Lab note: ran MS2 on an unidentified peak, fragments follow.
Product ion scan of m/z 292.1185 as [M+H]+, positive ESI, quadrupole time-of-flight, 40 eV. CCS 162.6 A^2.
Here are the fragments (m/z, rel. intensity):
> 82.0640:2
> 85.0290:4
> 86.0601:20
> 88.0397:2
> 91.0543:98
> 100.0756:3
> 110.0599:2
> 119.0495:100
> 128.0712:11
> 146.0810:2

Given [M+H]+, one obtains M = 292.1185 - 1.0073 = 291.1112 Da.
Within 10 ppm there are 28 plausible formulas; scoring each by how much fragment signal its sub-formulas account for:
C8H17N7O3S -0.5 ppm, 100%
C15H17NO5 +1.9 ppm, 100%
C9H18N5O4P +5.4 ppm, 100%
Result: C15H17NO5 (+1.9 ppm, RDBE 8). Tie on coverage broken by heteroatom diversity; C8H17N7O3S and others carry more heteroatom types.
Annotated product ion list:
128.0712 C6H10NO2+, loss of C9H8O3
119.0495 C8H7O+, loss of C7H11NO4
91.0543 C7H7+, loss of C8H11NO5; benzyl/tropylium
86.0601 C4H8NO+, loss of C11H10O4
85.0290 C4H5O2+, loss of C11H13NO3
Each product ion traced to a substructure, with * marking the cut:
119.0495 *C1COc2ccccc21
86.0601 *C1CN(*)CCO1
85.0290 *CC(*)CC(=O)O
In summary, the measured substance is O=C(O)CC1CN(C(=O)C2COc3ccccc32)CCO1, of composition C15H17NO5.
